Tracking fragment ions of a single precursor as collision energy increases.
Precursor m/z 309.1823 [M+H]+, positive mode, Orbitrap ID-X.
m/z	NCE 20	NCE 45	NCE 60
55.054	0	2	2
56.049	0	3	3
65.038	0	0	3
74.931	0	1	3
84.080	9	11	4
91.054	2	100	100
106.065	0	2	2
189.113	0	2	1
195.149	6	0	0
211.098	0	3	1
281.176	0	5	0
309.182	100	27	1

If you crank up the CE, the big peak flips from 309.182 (C17H21N6+) to 91.054 (C7H7+).
State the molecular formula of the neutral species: C17H20N6. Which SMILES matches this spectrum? C(c1ccccc1)n1nnc2c(N3CCC(C)CC3)ncnc21.
